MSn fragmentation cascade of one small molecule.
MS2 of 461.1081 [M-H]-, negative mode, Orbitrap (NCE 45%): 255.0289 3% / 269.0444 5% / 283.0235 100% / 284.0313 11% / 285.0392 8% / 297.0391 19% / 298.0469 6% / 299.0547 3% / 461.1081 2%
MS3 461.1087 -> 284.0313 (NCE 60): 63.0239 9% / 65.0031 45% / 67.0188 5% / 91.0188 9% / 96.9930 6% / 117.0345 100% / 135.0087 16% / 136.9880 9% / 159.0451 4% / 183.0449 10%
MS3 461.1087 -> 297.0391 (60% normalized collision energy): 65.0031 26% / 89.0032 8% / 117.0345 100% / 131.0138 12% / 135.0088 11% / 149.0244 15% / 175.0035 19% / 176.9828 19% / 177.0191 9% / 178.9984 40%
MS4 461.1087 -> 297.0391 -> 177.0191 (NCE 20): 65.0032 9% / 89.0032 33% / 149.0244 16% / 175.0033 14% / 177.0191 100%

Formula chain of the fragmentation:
C22H21O11- -(C7H13O5)-> C15H8O6-
C22H21O11- -(C6H12O5)-> C16H9O6- -(C7H4O2)-> C9H5O4-
Q: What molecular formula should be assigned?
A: C22H22O11
Q: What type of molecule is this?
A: Flavonoids / Flavonoid glycosides
Q: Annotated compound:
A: Homoplantaginin
Q: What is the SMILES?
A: COc1c(OC2OC(CO)C(O)C(O)C2O)cc2oc(-c3ccc(O)cc3)cc(=O)c2c1O
Q: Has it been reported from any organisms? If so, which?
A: Salvia rosmarinus, Scutellaria albida, Salvia officinalis, Eriocaulon buergerianum and 8 more
